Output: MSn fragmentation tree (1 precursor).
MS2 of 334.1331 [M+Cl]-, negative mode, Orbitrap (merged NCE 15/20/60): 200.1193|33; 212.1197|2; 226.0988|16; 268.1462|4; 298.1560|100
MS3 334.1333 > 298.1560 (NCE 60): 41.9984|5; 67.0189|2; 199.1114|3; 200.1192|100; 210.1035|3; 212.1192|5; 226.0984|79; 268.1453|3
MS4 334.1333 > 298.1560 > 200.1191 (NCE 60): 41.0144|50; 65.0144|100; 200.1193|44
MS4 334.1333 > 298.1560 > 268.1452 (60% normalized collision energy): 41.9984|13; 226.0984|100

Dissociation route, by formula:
C17H21ClN3O2- -(ClH)-> C17H20N3O2- -(C5H6O2)-> C12H14N3-
C17H21ClN3O2- -(ClH)-> C17H20N3O2- -(CH2O)-> C16H18N3O-
Question: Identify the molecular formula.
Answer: C17H21N3O2
Question: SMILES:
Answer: Cc1cc(C)c(-c2cc(NC(=O)C3CCOC3)n[nH]2)cc1C
